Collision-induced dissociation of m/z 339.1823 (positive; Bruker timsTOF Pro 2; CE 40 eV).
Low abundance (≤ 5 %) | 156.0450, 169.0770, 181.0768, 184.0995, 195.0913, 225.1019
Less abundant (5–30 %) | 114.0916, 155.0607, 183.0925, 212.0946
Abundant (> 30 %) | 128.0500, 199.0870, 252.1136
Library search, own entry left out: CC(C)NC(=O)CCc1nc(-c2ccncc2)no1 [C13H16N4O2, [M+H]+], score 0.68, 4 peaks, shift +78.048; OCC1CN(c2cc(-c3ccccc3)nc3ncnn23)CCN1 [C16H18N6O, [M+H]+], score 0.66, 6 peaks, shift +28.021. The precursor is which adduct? [M+H]+. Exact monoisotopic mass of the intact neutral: 338.1743. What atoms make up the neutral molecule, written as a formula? C19H22N4O2. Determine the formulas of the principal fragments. 252.1136 C15H14N3O+, 212.0946 C13H12N2O+, 199.0870 C12H11N2O+, 155.0607 C10H7N2+, 128.0500 C9H6N+. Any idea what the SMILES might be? N#CCCN(CCN1CCOCC1)C(=O)c1nccc2ccccc12.
